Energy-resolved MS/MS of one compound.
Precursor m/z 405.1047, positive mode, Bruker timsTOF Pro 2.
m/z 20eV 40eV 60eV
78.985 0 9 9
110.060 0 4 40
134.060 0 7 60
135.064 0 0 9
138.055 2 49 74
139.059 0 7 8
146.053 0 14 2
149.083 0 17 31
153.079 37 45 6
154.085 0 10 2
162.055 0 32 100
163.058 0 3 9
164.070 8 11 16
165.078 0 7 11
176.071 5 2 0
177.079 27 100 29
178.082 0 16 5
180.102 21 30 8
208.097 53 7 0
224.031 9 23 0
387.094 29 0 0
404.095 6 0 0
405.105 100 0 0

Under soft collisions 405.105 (C15H19F2N4O5S+) leads; under hard collisions 162.055 (C9H8NO2+) leads.
1. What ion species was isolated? [M+H]+
2. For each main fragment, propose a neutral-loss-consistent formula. 387.094 C15H17F2N4O4S+, 208.097 C11H14NO3+, 180.102 C10H14NO2+, 164.070 C9H10NO2+, 162.055 C9H8NO2+, 146.053 C5H6F2N3+, 138.055 C7H8NO2+, 134.060 C8H8NO+
3. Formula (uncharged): C15H18F2N4O5S
4. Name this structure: 2-[4-(difluoromethyl)-5-methanesulfonyl-2H-1,2,3-triazol-2-yl]-N-(3,4-dimethoxyphenyl)propanamide
5. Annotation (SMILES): COc1ccc(NC(=O)C(C)n2nc(C(F)F)c(S(C)(=O)=O)n2)cc1OC
